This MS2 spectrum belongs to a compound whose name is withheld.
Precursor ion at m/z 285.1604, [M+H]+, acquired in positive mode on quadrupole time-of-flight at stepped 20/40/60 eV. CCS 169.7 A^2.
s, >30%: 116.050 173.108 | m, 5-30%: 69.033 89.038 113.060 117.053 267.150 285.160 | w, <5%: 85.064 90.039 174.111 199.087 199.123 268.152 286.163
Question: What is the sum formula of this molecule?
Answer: C17H20N2O2
Question: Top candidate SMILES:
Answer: CC1OCCC1C(=O)N(Cc1ccc(C#N)cc1)C1CC1
